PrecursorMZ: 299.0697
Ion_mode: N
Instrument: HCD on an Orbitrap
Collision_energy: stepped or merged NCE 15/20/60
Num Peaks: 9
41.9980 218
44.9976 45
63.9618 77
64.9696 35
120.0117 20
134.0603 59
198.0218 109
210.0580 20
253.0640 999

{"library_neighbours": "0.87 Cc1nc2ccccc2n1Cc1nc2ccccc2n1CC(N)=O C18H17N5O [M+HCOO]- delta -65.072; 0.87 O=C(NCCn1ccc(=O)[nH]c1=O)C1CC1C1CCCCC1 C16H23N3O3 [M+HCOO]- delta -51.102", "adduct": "[M+HCOO]-", "formula": "C11H14N2O3S", "diagnostic_ions": "41.9980 = cyanate", "groups": "amide, sulfonamide, benzene ring", "smiles": "Cc1ccc(S(=O)(=O)NC2CC2)cc1C(N)=O"}
